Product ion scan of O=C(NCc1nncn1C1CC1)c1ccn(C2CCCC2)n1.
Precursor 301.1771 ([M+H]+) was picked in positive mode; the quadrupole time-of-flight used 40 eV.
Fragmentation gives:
|M/Z|int|Ion|
|:---|:---|:---|
|95.0244|1000|C4H3N2O+|
|110.0718|23|C5H8N3+|
|122.0718|131|C6H8N3+|
|139.0989|28|C6H11N4+|
|163.0874|429|C9H11N2O+|
